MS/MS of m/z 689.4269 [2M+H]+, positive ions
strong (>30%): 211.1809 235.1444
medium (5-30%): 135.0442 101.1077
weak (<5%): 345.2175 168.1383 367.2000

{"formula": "C20H28N2O3", "precursor_ion": "C40H57N4O6+", "fragments": "345.2175 C20H29N2O3+, 235.1444 C13H19N2O2+, 211.1809 C12H23N2O+, 135.0442 C8H7O2+, 101.1077 C5H13N2+", "smiles": "Cc1ccc(O)c(C(=O)N2CCCN(C(=O)CC3CCCC3)CC2)c1", "instrument": "Bruker timsTOF Pro 2", "collision_energy": "60 eV", "ccs": "255.2"}
